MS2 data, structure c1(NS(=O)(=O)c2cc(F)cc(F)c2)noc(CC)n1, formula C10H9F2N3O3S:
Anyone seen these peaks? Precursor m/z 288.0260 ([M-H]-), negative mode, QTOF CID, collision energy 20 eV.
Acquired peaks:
strong (>30%): 176.9833
medium (5-30%): 113.0214 216.9888 288.0259
